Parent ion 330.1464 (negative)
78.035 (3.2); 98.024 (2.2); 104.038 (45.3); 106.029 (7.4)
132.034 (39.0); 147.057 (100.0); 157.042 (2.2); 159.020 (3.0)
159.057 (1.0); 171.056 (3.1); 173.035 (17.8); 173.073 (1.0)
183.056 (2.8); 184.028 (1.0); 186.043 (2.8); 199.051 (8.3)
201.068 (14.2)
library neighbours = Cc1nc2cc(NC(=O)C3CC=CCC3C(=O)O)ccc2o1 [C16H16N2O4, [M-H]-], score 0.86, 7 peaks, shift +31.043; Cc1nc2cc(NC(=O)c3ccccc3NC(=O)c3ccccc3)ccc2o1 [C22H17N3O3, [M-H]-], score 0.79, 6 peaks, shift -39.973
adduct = [M-H]-
neutral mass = 331.1532
candidate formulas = C10H27ClN5O3P (-1.0 ppm), C17H21N3O4 (+1.4 ppm), C18H22FN3S (+5.5 ppm), C10H26N3O7P (+8.6 ppm); 43 CHNOPSFCl formulas within 10 ppm
formula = C17H21N3O4
smiles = Cc1nc2cc(NC(=O)CCC(=O)N3CCCOCC3)ccc2o1
instrument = Bruker timsTOF Pro 2
collision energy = 60 eV
ccs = 182.4
